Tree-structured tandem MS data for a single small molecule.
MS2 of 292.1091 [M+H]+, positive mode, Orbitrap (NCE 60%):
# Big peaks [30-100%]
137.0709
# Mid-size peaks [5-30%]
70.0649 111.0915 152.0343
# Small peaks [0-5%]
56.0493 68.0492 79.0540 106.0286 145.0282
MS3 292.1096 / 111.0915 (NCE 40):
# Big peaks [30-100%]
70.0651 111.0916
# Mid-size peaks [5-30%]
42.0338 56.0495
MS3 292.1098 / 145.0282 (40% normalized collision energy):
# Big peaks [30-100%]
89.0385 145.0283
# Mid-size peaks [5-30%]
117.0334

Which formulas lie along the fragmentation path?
C14H15FN3O3+, minus C8H4FNO3 gives C6H11N2+
{"formula": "C14H14FN3O3", "name": "2-fluoro-5-(1,3,5-trimethyl-1H-pyrazole-4-amido)benzoic acid", "smiles": "Cc1nn(C)c(C)c1C(=O)Nc1ccc(F)c(C(=O)O)c1"}
